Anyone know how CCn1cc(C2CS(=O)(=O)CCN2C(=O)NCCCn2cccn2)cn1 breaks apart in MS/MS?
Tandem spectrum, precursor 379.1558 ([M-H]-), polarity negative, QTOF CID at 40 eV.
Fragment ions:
Mass|RA [%]|ion
63.9623|76|O2S-
67.0305|48|C3H3N2-
81.0471|6|C4H5N2-
94.0413|3|
95.0612|95|C5H7N2-
108.0568|48|
109.0770|100|C6H9N2-
136.0876|89|C7H10N3-
150.0669|6|C7H8N3O-
164.1171|4|
166.0948|2|
228.0816|29|C9H14N3O2S-
Ion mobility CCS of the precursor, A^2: 183.5
